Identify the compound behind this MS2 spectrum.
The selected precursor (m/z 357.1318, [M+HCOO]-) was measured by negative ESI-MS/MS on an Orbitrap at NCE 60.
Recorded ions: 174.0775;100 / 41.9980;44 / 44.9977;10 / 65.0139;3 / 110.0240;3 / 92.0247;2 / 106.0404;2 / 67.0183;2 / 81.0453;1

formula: C15H16N6O2
smiles: c1cn(-c2cc(NCCNC(=O)c3ccco3)ncn2)c(C)n1
